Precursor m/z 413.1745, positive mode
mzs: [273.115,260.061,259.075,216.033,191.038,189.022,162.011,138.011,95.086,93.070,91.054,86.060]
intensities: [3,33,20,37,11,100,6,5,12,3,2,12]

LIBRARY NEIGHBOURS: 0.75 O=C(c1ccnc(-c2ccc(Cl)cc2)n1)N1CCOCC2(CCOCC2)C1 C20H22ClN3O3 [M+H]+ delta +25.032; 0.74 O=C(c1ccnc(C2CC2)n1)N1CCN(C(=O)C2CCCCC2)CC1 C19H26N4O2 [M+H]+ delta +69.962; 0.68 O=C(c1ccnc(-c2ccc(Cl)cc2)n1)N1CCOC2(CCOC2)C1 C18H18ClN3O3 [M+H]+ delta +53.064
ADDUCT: [M+H]+
FORMULA: C22H25ClN4O2
SMILES: CC(=O)N1CCN(C(=O)c2ccnc(-c3ccc(Cl)cc3)n2)CC12CCCCC2
NAME: 1-{4-[2-(4-chlorophenyl)pyrimidine-4-carbonyl]-1,4-diazaspiro[5.5]undecan-1-yl}ethan-1-one
INSTRUMENT: Bruker timsTOF Pro 2
COLLISION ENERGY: 60 eV
CCS: 194.5
